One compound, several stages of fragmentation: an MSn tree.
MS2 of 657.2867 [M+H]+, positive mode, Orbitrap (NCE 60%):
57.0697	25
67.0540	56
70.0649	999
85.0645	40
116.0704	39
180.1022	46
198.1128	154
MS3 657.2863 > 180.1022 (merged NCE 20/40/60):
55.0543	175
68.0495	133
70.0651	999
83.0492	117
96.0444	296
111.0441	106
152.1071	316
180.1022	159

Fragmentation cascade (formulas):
C30H45N2O14+ -(C20H31NO12)-> C10H14NO2+
Molecular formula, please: C30H44N2O14. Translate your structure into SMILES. C(OC(=O)OC1CCOCC1)OC(=O)C1CCCN1C(=O)CCCCC(=O)N1CCCC1C(=O)OCOC(=O)OC1CCOCC1. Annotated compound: amyloid P-IN-1.
